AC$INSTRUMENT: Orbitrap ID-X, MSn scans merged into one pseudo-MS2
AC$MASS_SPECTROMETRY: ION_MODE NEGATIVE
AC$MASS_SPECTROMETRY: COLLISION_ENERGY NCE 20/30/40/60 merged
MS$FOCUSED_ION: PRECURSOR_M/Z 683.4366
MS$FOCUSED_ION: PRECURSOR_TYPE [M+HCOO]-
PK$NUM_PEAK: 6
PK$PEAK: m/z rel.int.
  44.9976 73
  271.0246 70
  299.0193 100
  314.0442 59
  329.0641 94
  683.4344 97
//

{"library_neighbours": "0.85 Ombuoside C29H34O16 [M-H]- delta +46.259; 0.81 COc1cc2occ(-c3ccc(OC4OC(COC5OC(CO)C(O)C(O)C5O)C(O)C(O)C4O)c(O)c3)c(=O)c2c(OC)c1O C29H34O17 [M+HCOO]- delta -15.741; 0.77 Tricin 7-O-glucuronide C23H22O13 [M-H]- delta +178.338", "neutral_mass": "638.4394", "formula": "C36H62O9", "fragments": "44.9976 CHO2-", "smiles": "C1(O)C(OC2CCC3C(=CCC4C3(C)C(O)CC3(C)C(C(C)CCC(O)C(C)(C)O)CCC43C)C2(C)C)OC(CO)C(O)C1O", "name": "Mogroside I E1"}
